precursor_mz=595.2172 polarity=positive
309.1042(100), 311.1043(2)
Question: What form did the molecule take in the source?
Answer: [2M+Na]+
Question: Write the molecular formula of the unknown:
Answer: C16H18N2OS
Question: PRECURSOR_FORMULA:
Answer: C32H36N4NaO2S2+
Question: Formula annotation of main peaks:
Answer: 309.1042 C16H18N2NaOS+
Question: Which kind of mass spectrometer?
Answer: Bruker timsTOF Pro 2
Question: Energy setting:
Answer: 40 eV
Question: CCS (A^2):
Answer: 248.9
